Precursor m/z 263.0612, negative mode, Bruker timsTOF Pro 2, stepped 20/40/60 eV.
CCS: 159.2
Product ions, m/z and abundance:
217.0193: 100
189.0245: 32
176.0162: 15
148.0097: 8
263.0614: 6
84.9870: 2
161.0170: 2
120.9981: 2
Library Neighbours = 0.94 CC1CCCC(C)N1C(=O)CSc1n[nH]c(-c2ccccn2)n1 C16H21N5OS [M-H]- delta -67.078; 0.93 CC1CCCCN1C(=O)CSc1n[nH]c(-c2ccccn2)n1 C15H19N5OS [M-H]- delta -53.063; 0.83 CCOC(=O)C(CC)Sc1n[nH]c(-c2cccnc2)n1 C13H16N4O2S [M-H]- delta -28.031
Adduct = [M-H]-
Neutral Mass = 264.0681
Formula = C11H12N4O2S
Fragments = 217.0193 C9H5N4OS-, 189.0245 C8H5N4S-
Neutral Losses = C2H6O (ethanol) to 217.0193
Smiles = CCOC(=O)CSc1n[nH]c(-c2cccnc2)n1
Name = ethyl 2-{[5-(pyridin-3-yl)-1H-1,2,4-triazol-3-yl]sulfanyl}acetate
